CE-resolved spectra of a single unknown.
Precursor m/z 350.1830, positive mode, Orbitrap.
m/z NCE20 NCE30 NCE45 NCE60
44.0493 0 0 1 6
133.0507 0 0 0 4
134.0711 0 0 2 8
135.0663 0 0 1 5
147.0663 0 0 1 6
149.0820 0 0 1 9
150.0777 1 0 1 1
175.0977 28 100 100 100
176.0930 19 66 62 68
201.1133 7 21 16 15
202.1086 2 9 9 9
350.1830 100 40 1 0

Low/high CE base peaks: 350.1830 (C17H20N9+) / 175.0977 (C9H11N4+).
Which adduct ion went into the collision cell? [M+H]+
Deduce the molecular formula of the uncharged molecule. C17H19N9
Compound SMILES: Cc1cc2c(N3CCN(c4ncnc5c4ncn5C)CC3)nccn2n1
